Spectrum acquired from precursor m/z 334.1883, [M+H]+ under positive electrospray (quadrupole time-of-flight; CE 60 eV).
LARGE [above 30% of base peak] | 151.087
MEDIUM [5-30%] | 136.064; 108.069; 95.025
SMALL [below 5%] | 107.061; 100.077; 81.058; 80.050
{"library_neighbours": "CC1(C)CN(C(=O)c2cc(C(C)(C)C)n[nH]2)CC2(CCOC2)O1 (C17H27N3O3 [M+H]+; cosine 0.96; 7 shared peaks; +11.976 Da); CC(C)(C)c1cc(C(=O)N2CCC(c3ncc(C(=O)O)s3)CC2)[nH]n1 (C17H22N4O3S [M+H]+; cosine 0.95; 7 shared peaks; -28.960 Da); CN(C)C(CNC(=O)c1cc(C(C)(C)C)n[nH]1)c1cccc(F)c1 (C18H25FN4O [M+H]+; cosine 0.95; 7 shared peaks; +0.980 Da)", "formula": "C16H23N5O3", "fragments": "151.087 C8H11N2O+; 108.069 C6H8N2+; 95.025 C4H3N2O+", "smiles": "C(=O)(c1cc(C(C)(C)C)n[nH]1)N1CC(OC)CC1c1nc(C)no1"}
